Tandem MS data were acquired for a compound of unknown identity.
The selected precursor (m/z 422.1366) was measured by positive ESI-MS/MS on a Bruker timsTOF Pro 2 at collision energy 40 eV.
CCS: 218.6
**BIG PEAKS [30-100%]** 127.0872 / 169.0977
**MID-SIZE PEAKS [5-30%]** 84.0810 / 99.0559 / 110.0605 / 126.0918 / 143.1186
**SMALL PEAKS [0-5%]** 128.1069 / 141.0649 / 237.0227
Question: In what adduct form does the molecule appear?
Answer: [M+H]+
Question: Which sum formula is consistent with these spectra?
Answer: C17H22F3N3O4S
Question: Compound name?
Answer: 4-acetamido-N-{[3-methanesulfonyl-5-(trifluoromethyl)phenyl]methyl}piperidine-1-carboxamide
Question: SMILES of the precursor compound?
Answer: CC(=O)NC1CCN(C(=O)NCc2cc(C(F)(F)F)cc(S(C)(=O)=O)c2)CC1
